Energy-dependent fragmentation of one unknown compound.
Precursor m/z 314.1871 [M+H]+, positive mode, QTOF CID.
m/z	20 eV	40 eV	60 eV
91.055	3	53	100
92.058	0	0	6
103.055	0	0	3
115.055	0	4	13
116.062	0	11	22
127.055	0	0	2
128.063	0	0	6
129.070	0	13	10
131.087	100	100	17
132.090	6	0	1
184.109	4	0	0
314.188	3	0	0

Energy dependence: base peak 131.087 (C10H11+) at low CE -> 91.055 (C7H7+) at high CE.
Annotate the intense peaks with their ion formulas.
131.087 C10H11+; 129.070 C10H9+; 116.062 C9H8+; 115.055 C9H7+; 91.055 C7H7+
From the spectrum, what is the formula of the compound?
C18H23N3O2
2D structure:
CC(=Cc1ccccc1)CN1CCOC(c2nnc(CC)o2)C1
